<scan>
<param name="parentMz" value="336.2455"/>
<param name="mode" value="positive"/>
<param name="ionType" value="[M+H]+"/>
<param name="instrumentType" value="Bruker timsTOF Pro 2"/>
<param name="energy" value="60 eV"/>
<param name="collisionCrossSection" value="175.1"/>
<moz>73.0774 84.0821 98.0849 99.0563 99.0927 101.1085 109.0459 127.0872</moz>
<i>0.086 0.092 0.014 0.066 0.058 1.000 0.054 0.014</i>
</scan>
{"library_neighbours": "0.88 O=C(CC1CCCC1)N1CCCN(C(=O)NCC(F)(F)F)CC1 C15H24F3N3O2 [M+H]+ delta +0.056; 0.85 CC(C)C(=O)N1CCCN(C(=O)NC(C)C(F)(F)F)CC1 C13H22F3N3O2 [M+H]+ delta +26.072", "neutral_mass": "335.2373", "candidate_formulas": "C21H34ClN (+0.7 ppm), C19H30FN3O (+2.8 ppm), C22H29N3 (+6.2 ppm), C14H33N5O2S (+8.1 ppm), C18H38ClNS (-9.3 ppm); 12 CHNOPSFCl formulas within 10 ppm", "formula": "C19H30FN3O", "fragments": "109.0459 C7H6F+; 101.1085 C5H13N2+; 99.0927 C5H11N2+; 99.0563 C4H7N2O+; 84.0821 C5H10N+; 73.0774 C3H9N2+", "diagnostic_ions": "109.0459 = fluorobenzyl", "groups": "tertiary amine, urea, benzene ring, aryl fluoride", "smiles": "CC(Cc1ccc(F)cc1)NC(=O)N1CCCN(C(C)(C)C)CC1", "name": "4-tert-butyl-N-[1-(4-fluorophenyl)propan-2-yl]-1,4-diazepane-1-carboxamide"}
